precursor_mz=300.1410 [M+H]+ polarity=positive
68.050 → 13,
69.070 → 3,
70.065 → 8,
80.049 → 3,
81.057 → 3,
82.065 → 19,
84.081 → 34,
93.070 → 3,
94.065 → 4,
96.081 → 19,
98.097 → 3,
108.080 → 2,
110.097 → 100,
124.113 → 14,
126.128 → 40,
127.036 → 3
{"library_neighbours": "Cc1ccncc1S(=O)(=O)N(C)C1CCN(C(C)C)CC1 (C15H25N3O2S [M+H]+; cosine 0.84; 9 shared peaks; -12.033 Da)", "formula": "C15H19F2NO3", "precursor_ion": "C15H20F2NO3+", "rdbe": "6", "smiles": "CCC(C(=O)O)N1CCC(Oc2ccc(F)cc2F)CC1", "instrument": "Bruker timsTOF Pro 2", "collision_energy": "60 eV", "ccs": "167.3"}
